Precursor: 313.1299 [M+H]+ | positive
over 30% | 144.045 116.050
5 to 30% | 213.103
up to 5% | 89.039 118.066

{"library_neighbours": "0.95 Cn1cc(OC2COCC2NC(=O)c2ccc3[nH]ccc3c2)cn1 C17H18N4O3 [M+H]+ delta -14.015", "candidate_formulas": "C16H16N4O3 (+1.2 ppm), C12H21FO8 (+1.9 ppm), C13H22F2O4S (+6.2 ppm), C8H21ClN8OS (-6.8 ppm); 42 CHNOPSFCl formulas within 10 ppm", "formula": "C16H16N4O3", "fragments": "213.103 C13H13N2O+; 144.045 C9H6NO+; 116.050 C8H6N+", "groups": "amide; benzene ring; indole; pyrazole", "smiles": "O=C(NC1COCC1Oc1cn[nH]c1)c1ccc2cc[nH]c2c1", "instrument": "Bruker timsTOF Pro 2", "collision_energy": "40 eV", "ccs": "169.3"}
